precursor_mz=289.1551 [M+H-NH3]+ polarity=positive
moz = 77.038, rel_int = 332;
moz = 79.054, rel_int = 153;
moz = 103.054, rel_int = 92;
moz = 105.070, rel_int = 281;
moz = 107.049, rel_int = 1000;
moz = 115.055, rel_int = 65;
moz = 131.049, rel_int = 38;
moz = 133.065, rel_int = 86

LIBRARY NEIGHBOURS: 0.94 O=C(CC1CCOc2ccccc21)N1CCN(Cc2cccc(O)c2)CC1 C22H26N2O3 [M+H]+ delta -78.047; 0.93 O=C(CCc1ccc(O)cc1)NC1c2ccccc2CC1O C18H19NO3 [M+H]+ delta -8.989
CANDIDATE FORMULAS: C16H23N3O3 (+1.4 ppm), C14H28NO4P (-4.0 ppm), C14H20FN7 (-6.7 ppm), C14H22F3N3O (+9.4 ppm), C13H27N3O3S (-9.6 ppm); 15 CHNOPSFCl formulas within 10 ppm
FORMULA: C16H23N3O3
PRECURSOR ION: C16H21N2O3+
FRAGMENTS: 133.065 C9H9O+; 131.049 C9H7O+; 115.055 C9H7+; 107.049 C7H7O+; 105.070 C8H9+; 103.054 C8H7+; 79.054 C6H7+; 77.038 C6H5+
DIAGNOSTIC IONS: 107.049 = hydroxybenzyl, 77.038 = phenyl
SMILES: CCOc1ccc(CC(CNC(=O)NC2CC2)C(N)=O)cc1
NAME: 3-[(cyclopropylcarbamoyl)amino]-2-[(4-ethoxyphenyl)methyl]propanamide
INSTRUMENT: Bruker timsTOF Pro 2
COLLISION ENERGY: 60 eV
CCS: 165.3
